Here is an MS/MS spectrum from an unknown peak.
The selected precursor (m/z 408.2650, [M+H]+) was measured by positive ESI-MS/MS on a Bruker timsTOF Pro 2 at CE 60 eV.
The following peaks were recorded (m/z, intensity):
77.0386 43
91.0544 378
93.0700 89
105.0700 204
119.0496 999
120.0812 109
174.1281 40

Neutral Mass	407.2573
Precursor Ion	C25H34N3O2+
Fragments	119.0496 C8H7O+; 105.0700 C8H9+; 91.0544 C7H7+
Diagnostic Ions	91.0544 = benzyl/tropylium; 77.0386 = phenyl
Formula	C25H33N3O2
Rdbe	11
Groups	amide; tertiary amine; benzene ring; pyrrolidine
Smiles	Cc1cccc(C(=O)NC(C(=O)NCc2ccccc2CN2CCCC2)C(C)C)c1
